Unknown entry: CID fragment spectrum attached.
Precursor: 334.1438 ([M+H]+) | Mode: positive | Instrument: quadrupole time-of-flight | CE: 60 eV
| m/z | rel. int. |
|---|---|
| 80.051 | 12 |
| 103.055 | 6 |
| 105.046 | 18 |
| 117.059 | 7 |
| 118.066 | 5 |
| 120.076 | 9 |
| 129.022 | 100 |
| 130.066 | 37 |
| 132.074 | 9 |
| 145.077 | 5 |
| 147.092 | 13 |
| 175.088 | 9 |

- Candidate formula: C16H20ClN5O
- Proposed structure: CN1C(=O)CC(CNCc2c(Cl)cnn2C)C1c1ccncc1
